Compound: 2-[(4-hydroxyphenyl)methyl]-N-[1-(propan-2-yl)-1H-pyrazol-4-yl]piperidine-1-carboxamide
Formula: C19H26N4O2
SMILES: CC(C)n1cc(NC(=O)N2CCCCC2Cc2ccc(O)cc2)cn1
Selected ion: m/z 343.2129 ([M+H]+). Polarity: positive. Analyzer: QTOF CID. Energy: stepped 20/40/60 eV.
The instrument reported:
- abundant [30-100%]: 107.050, 110.036, 152.082, 192.139, 343.214
- less abundant [5-30%]: 133.066, 218.119, 301.167
- low abundance [0-5%]: 82.041, 190.124
